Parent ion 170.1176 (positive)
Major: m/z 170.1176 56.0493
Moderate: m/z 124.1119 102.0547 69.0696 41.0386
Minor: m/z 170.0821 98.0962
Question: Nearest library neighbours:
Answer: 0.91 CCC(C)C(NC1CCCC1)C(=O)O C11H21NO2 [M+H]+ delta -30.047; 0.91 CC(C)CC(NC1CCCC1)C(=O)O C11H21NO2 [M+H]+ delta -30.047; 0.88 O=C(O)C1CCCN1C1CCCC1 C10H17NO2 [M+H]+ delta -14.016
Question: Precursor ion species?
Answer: [M+H]+
Question: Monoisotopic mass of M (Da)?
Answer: 169.1103
Question: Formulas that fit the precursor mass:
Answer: C9H15NO2 (+0.3 ppm)
Question: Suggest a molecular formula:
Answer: C9H15NO2
Question: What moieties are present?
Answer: carboxylic acid; tertiary amine
Question: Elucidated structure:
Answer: C1(N2CCC2C(=O)O)CCCC1
Question: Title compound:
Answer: 1-cyclopentylazetidine-2-carboxylic Acid
Question: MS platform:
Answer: Orbitrap ID-X
Question: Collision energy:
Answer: merged NCE 20/30/60
